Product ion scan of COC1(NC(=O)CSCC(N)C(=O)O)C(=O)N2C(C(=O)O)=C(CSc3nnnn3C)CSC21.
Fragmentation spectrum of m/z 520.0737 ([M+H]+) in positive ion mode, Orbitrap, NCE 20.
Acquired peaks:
peak	M/Z	rel. int.	Annotation
1	161.0379	1000	C5H9N2O2S+
2	215.0490	217
3	244.0281	49
4	214.9949	46
5	282.0377	46
6	328.0431	42
7	171.0588	21
